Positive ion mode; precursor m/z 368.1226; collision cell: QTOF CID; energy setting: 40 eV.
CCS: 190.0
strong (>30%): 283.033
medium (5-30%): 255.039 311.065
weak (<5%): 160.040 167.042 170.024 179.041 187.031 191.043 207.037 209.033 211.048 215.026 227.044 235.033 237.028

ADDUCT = [M+H]+
FORMULA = C17H16F3N3O3
SMILES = CCOC(=O)c1cnn(-c2ccc(C(=O)NC3CC3)cc2)c1C(F)(F)F
